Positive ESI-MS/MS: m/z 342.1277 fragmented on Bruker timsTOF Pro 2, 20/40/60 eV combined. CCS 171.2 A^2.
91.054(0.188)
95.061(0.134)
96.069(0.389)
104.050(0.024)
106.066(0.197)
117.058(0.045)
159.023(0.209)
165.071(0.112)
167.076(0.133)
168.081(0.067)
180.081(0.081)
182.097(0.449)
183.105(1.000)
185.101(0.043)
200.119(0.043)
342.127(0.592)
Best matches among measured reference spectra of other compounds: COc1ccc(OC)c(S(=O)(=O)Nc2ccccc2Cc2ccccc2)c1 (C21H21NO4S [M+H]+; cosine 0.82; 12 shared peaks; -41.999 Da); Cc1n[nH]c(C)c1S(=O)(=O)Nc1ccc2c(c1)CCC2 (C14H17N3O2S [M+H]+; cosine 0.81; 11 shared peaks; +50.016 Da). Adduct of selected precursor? [M+H]+. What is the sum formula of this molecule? C18H19N3O2S. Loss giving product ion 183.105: C5H7N2O2S. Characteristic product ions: 91.054 = benzyl/tropylium. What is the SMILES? Cc1n[nH]c(C)c1S(=O)(=O)Nc1ccccc1Cc1ccccc1.
